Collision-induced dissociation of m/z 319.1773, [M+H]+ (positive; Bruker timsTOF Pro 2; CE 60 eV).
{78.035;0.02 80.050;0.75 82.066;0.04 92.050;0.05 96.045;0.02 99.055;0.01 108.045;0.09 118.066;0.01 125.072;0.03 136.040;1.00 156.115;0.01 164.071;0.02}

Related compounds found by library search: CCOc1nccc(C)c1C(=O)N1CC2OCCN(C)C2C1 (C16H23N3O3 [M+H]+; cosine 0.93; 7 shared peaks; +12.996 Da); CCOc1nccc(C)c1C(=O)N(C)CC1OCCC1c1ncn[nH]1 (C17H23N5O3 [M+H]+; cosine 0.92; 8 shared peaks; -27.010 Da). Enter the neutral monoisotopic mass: 318.1692. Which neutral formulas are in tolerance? C11H25F3N4OS (-0.3 ppm), C9H22N10OS (+0.5 ppm), C16H22N4O3 (+2.6 ppm), C14H19FN8 (-5.2 ppm); 23 CHNOPSFCl formulas within 10 ppm. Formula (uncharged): C16H22N4O3. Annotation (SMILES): CCOc1nccc(C)c1C(=O)N1CCC2C(C1)NC(=O)N2C. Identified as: (3aR,7aS)-5-(2-ethoxy-4-methylpyridine-3-carbonyl)-1-methyl-octahydro-1H-imidazo[4,5-c]pyridin-2-one.
